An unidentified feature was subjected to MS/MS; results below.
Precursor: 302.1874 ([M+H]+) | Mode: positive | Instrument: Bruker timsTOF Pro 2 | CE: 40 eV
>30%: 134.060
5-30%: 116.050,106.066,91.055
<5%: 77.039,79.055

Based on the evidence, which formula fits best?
C17H23N3O2
Structure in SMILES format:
CNc1ccccc1C(=O)N1CCCN(C(=O)C2CC2)CC1
